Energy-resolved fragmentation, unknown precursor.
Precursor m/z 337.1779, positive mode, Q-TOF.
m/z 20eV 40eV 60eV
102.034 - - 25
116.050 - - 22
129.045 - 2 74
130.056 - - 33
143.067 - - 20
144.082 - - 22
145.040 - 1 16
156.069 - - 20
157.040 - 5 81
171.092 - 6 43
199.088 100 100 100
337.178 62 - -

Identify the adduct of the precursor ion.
[M+H]+
Top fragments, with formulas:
199.088 C12H11N2O+, 171.092 C11H11N2+, 157.040 C9H5N2O+, 156.069 C10H8N2+, 145.040 C8H5N2O+, 144.082 C10H10N+, 129.045 C8H5N2+, 102.034 C7H4N+
Provide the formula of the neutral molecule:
C18H20N6O
Deduced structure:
Cn1c(NC(=O)c2ccc(N3CCCC3)c(C#N)c2)nnc1C1CC1
Compound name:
3-cyano-N-(5-cyclopropyl-4-methyl-4H-1,2,4-triazol-3-yl)-4-(pyrrolidin-1-yl)benzamide
